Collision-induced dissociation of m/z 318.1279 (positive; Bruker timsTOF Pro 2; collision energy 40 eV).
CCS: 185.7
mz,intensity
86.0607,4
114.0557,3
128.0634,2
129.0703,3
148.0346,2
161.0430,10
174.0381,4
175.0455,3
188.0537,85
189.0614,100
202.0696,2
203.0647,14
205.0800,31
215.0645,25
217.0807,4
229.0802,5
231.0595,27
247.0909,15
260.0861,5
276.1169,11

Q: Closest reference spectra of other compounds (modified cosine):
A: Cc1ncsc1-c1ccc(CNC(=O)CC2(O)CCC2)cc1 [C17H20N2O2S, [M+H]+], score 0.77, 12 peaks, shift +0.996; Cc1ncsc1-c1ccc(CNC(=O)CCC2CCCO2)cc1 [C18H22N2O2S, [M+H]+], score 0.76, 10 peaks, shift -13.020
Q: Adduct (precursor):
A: [M+H]+
Q: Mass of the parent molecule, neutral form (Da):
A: 317.1198
Q: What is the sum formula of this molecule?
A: C16H19N3O2S
Q: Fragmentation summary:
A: 276.1169 C14H18N3OS+; 247.0909 C13H15N2OS+; 231.0595 C12H11N2OS+; 215.0645 C12H11N2S+; 205.0800 C11H13N2S+; 203.0647 C11H11N2S+; 189.0614 C11H11NS+; 188.0537 C11H10NS+
Q: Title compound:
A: N-{[4-(4-methyl-1,3-thiazol-5-yl)phenyl]methyl}-2-(N-methylacetamido)acetamide
Q: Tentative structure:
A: CC(=O)N(C)CC(=O)NCc1ccc(-c2scnc2C)cc1
